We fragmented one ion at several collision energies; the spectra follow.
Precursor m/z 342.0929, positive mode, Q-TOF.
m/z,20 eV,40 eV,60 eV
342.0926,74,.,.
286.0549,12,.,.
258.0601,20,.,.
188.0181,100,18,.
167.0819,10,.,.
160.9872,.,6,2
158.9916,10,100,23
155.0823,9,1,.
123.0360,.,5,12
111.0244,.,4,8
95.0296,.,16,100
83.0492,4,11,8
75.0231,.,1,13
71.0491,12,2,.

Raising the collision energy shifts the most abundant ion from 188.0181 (C7H7FNO2S+) to 95.0296 (C6H4F+).
adduct: [M+H]+
fragments: 258.0601 C11H13FNO3S+; 188.0181 C7H7FNO2S+; 167.0819 C8H11N2O2+; 158.9916 C6H4FO2S+; 95.0296 C6H4F+; 83.0492 C5H7O+; 75.0231 C6H3+; 71.0491 C4H7O+
formula: C14H16FN3O4S
smiles: Cc1noc(C2OCCC2CNS(=O)(=O)c2ccccc2F)n1
name: 2-fluoro-N-{[(2S,3S)-2-(3-methyl-1,2,4-oxadiazol-5-yl)oxolan-3-yl]methyl}benzene-1-sulfonamide
